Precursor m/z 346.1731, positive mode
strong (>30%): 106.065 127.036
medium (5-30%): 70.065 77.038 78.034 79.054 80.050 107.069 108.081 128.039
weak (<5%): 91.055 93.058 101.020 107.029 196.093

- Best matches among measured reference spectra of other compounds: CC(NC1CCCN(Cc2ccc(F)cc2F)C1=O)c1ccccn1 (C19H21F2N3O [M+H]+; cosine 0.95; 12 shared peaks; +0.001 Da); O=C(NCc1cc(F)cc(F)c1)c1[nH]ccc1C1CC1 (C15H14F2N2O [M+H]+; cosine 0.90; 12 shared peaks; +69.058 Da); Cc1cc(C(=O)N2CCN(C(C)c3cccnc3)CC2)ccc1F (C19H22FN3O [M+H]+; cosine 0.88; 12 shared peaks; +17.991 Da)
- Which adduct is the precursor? [M+H]+
- So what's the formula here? C19H21F2N3O
- Which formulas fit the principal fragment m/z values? 127.036 C7H5F2+; 106.065 C7H8N+; 79.054 C6H7+; 78.034 C5H4N+; 77.038 C6H5+
- Characteristic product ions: 77.038 = phenyl
- Best-matching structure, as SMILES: CC(NC1CCCN(Cc2ccc(F)cc2F)C1=O)c1cccnc1
- Instrument: Bruker timsTOF Pro 2
- Which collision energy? 60 eV
- Collision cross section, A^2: 174.4
